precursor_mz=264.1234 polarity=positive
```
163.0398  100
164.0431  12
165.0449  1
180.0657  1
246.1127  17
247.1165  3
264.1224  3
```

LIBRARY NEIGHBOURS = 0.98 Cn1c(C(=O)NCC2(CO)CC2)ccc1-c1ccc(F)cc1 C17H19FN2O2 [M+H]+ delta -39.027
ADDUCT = [M+H]+
CANDIDATE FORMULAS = C14H17NO4 (+1.4 ppm), C12H19F2NOS (+2.2 ppm), C15H13N5 (-3.7 ppm); 14 CHNOPSFCl formulas within 10 ppm
FORMULA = C14H17NO4
FRAGMENTS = 246.1127 C14H16NO3+, 163.0398 C9H7O3+
NEUTRAL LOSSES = H2O (water) to 246.1127
NAME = N-[(1r,3s)-3-hydroxy-3-methylcyclobutyl]-2,3-dihydro-1,4-benzodioxine-5-carboxamide
SMILES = CC1(O)CC(NC(=O)c2cccc3c2OCCO3)C1
INSTRUMENT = Bruker timsTOF Pro 2
COLLISION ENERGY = 20 eV
CCS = 158.2
